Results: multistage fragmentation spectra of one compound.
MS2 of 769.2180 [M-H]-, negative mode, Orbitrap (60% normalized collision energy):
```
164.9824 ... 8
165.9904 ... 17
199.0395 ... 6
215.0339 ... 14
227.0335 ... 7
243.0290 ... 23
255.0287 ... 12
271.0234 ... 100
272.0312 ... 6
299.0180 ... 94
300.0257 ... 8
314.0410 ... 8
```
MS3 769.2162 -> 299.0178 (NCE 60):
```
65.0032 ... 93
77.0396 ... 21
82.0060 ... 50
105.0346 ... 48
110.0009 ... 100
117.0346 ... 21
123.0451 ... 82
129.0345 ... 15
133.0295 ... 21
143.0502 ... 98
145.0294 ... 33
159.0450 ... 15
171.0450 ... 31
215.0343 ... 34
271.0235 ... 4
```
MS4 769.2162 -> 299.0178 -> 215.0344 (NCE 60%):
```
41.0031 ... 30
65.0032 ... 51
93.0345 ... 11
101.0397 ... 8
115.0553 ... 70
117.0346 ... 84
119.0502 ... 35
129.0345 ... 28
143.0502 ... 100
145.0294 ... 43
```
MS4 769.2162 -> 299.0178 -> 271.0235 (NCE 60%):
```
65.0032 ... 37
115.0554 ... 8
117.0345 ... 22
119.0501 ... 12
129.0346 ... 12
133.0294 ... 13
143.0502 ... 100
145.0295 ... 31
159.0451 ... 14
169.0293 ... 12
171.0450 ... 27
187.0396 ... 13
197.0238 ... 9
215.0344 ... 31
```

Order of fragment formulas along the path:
C34H41O20- -(C19H34O13)-> C15H7O7- -(CO)-> C14H7O6-
1. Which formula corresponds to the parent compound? C34H42O20
2. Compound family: Flavonoid glycosides
3. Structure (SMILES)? COc1c(O)cc2oc(-c3ccc(O)cc3)c(OC3OC(COC4OC(C)C(O)C(O)C4O)C(O)C(O)C3OC3OC(C)C(O)C(O)C3O)c(=O)c2c1O
